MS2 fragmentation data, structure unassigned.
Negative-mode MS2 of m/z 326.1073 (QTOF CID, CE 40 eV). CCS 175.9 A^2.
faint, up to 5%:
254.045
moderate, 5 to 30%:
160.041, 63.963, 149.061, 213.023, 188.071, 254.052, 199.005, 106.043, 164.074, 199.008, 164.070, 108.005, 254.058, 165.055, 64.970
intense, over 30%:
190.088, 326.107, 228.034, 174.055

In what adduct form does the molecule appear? [M-H]-
What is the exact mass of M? 327.1140
What's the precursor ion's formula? C15H20NO5S-
Interpreted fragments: 254.052 C11H12NO4S-; 228.034 C9H10NO4S-; 213.023 C9H9O4S-; 199.008 C8H7O4S-; 164.074 C6H14NO2S-; 149.061 C9H9O2-; 106.043 C7H6O-; 63.963 O2S-
Which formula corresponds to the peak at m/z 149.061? C9H9O2-
Interpret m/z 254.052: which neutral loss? C4H8O
Empirical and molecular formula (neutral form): C15H21NO5S
What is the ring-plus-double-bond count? 6
List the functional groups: ester, methoxy, sulfonamide, benzene ring
Annotation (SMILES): COC(=O)c1cccc(S(=O)(=O)NC2CCOC(C)C2)c1C
